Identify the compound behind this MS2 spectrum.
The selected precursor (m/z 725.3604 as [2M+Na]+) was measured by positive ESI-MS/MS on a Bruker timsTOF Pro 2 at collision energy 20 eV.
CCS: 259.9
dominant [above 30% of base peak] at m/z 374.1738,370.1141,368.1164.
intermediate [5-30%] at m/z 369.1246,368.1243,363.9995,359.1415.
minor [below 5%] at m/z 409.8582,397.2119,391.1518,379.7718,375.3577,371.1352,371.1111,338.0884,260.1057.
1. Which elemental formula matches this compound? C19H26FNO4
2. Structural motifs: amide; benzene ring; aryl fluoride
3. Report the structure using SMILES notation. CCOC1CC(NC(=O)COc2cc(C)ccc2F)C12CCOCC2
4. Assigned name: N-[(1R,3R)-3-ethoxy-7-oxaspiro[3.5]nonan-1-yl]-2-(2-fluoro-5-methylphenoxy)acetamide
